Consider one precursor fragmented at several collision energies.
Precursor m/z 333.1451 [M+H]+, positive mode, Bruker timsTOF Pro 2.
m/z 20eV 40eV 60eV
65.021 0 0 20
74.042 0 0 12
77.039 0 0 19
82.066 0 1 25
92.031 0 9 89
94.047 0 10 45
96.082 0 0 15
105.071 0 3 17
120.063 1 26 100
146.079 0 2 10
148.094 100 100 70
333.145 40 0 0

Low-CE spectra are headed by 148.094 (C7H12F2N+); high-CE spectra are headed by 120.063 (C5H8F2N+).
1. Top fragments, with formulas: 148.094 C7H12F2N+, 120.063 C5H8F2N+, 96.082 C6H10N+, 94.047 C3H6F2N+, 92.031 C3H4F2N+, 82.066 C5H8N+, 74.042 C3H5FN+, 65.021 C2H3F2+
2. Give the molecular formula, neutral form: C15H22F2N2O2S
3. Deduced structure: C(C)c1ccccc1S(=O)(=O)NC1CCN(CC(F)F)CC1
